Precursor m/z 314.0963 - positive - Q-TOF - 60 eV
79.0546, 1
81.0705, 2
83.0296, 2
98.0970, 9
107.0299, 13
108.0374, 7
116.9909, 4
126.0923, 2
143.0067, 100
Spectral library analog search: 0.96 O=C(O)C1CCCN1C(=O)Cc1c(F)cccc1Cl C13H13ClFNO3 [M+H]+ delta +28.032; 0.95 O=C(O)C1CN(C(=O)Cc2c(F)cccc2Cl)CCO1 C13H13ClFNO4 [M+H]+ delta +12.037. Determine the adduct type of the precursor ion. [M+H]+. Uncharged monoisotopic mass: 313.0881. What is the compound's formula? C15H17ClFNO3. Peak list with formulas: 143.0067 C7H5ClF+, 108.0374 C7H5F+, 107.0299 C7H4F+, 98.0970 C6H12N+. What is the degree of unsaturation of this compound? 7. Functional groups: carboxylic acid; amide; benzene ring; piperidine; aryl fluoride; aryl chloride. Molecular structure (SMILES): CC1CCC(C(=O)O)CN1C(=O)Cc1c(F)cccc1Cl.
